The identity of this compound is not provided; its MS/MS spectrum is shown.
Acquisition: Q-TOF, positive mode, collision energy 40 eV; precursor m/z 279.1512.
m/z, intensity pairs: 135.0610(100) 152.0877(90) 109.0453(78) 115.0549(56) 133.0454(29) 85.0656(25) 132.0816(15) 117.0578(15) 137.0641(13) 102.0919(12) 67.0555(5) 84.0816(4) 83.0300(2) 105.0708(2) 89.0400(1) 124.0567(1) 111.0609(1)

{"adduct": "[M+H]+", "neutral_mass": "278.1431", "precursor_ion": "C15H20FN2O2+", "formula": "C15H19FN2O2", "smiles": "O=C(NC1CCCOC1)NC1CC1c1ccccc1F"}
